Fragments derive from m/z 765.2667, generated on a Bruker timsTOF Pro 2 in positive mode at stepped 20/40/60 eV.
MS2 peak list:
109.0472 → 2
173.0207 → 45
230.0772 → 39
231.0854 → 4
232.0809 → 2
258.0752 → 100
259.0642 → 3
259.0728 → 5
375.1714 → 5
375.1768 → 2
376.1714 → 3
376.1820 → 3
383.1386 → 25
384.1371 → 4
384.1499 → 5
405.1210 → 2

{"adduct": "[2M+H]+", "formula": "C19H18F4N2O2", "smiles": "CCN(CC(=O)NCc1ccc(F)cc1)C(=O)c1ccccc1C(F)(F)F"}
